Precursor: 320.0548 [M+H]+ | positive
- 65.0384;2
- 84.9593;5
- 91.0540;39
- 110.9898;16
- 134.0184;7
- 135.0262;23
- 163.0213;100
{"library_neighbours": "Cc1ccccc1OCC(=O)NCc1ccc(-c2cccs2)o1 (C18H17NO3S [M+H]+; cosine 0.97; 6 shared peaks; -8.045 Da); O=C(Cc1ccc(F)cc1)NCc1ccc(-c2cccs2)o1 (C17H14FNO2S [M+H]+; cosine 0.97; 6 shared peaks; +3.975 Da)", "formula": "C16H11F2NO2S", "fragments": "163.0213 C9H7OS+, 135.0262 C8H7S+, 134.0184 C8H6S+", "smiles": "O=C(NCc1ccc(-c2ccsc2)o1)c1c(F)cccc1F", "instrument": "Orbitrap ID-X", "collision_energy": "NCE 60%"}
